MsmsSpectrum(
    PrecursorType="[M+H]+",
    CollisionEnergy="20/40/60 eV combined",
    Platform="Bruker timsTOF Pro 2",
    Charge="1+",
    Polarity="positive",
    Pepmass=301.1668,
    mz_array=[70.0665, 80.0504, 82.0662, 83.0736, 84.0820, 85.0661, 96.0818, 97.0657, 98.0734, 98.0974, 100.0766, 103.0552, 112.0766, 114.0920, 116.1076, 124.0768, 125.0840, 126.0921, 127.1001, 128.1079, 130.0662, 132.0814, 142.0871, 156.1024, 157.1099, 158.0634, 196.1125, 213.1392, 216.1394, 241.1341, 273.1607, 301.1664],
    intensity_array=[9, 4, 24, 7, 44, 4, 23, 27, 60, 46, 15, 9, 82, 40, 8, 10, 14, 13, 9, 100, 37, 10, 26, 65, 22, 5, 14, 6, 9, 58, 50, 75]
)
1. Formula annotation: C16H20N4O2
2. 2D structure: COCC1CCCN1C(=O)Cn1cc(-c2ccccc2)nn1
